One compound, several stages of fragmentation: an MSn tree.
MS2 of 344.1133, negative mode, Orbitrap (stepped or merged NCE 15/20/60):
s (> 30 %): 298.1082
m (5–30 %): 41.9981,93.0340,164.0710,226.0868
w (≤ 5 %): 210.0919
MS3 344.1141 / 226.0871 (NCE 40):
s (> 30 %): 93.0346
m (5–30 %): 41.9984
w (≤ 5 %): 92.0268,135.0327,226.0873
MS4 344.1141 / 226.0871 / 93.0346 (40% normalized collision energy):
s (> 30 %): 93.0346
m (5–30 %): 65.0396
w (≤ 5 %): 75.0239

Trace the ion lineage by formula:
C18H18NO6-, minus C4H6O4 gives C14H12NO2-, minus C8H7NO gives C6H5O-
ADDUCT: [M+HCOO]-
FORMULA: C17H17NO4
SMILES: CCOc1ccc(C(=O)NCc2cccc(C(=O)O)c2)cc1
